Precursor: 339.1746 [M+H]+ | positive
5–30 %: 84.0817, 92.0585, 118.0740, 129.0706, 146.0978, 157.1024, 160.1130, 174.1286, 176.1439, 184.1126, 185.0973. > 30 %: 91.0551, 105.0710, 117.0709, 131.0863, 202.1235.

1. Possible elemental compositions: C17H26N2O3S (+2.7 ppm), C16H31ClO3S (-2.7 ppm), C16H28ClFO4 (+3.9 ppm), C19H27ClO3 (+7.2 ppm), C10H23FN8O2S (+7.3 ppm); 43 CHNOPSFCl formulas within 10 ppm
2. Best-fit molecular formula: C17H26N2O3S
3. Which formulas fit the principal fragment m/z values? 202.1235 C13H16NO+; 117.0709 C9H9+; 91.0551 C7H7+
4. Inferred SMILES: CCS(=O)(=O)CCNC(=O)N1CCCC(c2ccccc2)CC1
5. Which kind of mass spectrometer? Bruker timsTOF Pro 2
6. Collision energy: 40 eV
7. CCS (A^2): 180.0
